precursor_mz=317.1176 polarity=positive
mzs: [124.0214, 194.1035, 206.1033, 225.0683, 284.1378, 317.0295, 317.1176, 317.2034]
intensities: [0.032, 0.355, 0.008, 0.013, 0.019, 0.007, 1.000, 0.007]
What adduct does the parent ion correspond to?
[M+H]+
Monoisotopic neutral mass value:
316.1106
Candidate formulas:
C14H16N6OS (-1.0 ppm), C8H15F3N6O4 (-1.2 ppm), C12H26FO2PS2 (+2.3 ppm), C9H19F2N4O4P (-2.8 ppm), C9H16F4N6S (+3.1 ppm); 29 CHNOPSFCl formulas within 5 ppm
Write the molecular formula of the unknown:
C14H16N6OS
Please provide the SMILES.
COc1nn(C)cc1-c1nnc(SCc2ccccn2)n1C
Which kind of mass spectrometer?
Orbitrap ID-X
CE:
20% (normalized)
